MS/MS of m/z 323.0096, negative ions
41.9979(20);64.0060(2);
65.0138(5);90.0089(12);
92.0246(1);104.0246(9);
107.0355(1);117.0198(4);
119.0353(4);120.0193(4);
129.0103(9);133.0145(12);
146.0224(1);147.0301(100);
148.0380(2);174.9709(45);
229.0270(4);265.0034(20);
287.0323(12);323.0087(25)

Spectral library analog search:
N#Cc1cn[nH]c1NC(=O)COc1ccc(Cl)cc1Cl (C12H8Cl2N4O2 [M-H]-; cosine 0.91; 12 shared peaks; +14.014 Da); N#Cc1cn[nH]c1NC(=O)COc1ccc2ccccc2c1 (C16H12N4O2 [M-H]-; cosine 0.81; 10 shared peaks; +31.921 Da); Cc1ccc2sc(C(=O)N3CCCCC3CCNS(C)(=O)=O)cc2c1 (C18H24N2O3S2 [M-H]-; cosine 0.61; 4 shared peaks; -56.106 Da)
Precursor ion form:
[M-H]-
Which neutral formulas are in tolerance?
C13H18Cl2OS2 (-2.3 ppm), C9H15Cl2FO7 (-3.1 ppm), C14H4F4N2O3 (+3.3 ppm), C13H10Cl2N4O2 (-3.7 ppm), C7H12F3N2O5PS (+3.7 ppm); 54 CHNOPSFCl formulas within 5 ppm
Empirical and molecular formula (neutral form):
C13H10Cl2N4O2
Which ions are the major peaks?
265.0034 C11H7Cl2N4-; 147.0301 C6H3N4O-; 41.9979 CNO-
Marker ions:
41.9979 = cyanate
Elucidated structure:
Cc1cc(Cl)cc(Cl)c1OCC(=O)Nc1[nH]ncc1C#N
Which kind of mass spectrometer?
Orbitrap ID-X
Energy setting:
NCE 20/30/60 merged
